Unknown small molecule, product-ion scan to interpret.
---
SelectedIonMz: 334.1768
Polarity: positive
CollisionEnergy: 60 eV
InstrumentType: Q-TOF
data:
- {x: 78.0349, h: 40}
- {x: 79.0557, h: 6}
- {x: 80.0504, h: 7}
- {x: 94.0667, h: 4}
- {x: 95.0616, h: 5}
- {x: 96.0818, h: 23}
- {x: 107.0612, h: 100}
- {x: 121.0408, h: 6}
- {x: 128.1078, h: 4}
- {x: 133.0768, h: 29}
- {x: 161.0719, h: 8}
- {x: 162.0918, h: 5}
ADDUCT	[M+H]+
NEUTRAL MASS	333.1689
PRECURSOR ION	C17H24N3O4+
FRAGMENTS	133.0768 C8H9N2+; 107.0612 C6H7N2+; 78.0349 C5H4N+
FORMULA	C17H23N3O4
RDBE	8
GROUPS	amide; lactam; alcohol; methoxy; pyridine; piperidine
SMILES	COCC1(O)CCN(C(=O)C2CC(=O)N(c3ccccn3)C2)CC1
NAME	4-[4-hydroxy-4-(methoxymethyl)piperidine-1-carbonyl]-1-(pyridin-2-yl)pyrrolidin-2-one
